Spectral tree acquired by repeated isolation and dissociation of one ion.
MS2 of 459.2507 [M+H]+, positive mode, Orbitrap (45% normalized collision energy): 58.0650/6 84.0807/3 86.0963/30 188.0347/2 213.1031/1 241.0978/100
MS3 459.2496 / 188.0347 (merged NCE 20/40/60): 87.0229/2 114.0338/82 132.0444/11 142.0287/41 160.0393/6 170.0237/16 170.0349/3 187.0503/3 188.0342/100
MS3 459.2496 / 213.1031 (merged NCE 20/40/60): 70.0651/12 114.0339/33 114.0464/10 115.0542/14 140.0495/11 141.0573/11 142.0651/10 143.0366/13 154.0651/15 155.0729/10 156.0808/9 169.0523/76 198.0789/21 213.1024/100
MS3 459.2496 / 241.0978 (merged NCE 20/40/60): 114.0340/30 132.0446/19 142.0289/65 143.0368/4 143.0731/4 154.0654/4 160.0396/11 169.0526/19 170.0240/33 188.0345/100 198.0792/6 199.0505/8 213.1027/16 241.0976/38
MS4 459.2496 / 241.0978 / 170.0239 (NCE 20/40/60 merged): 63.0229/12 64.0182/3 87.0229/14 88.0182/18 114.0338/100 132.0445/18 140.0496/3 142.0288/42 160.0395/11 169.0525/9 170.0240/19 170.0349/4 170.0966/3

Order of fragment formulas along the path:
C26H31N6O2+, minus C13H18N4O gives C13H13N2O+
C26H31N6O2+, minus C12H18N4 gives C14H13N2O2+, minus C4H9N gives C10H4NO2+
Question: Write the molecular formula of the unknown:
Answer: C26H30N6O2
Question: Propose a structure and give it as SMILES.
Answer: CC1CCNC(=O)c2cc3ccc(C(=O)Nc4nc5ccccc5n4CCCN(C)C)cc3n21
